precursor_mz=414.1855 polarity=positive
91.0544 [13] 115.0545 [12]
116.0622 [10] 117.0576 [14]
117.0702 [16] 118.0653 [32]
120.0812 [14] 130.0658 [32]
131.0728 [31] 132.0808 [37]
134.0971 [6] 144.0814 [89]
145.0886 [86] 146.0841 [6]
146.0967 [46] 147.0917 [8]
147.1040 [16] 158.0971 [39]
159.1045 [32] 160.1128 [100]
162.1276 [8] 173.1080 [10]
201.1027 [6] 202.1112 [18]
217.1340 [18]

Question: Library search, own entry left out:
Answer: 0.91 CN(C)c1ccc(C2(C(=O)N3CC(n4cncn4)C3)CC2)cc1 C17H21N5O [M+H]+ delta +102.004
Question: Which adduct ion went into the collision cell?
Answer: [M+H]+
Question: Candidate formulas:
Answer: C15H33ClN5O2PS (+0.3 ppm), C19H28FN3O4S (-0.6 ppm), C22H27N3O3S (+2.2 ppm); 112 CHNOPSFCl formulas within 10 ppm
Question: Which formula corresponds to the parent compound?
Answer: C22H27N3O3S
Question: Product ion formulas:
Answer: 160.1128 C11H14N+; 145.0886 C10H11N+; 144.0814 C10H10N+
Question: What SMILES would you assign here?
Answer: CN(C)c1ccc(C2(C(=O)N3CCN(S(C)(=O)=O)c4ccccc4C3)CC2)cc1
Question: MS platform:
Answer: Bruker timsTOF Pro 2
Question: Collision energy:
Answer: 60 eV
Question: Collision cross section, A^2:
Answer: 190.2
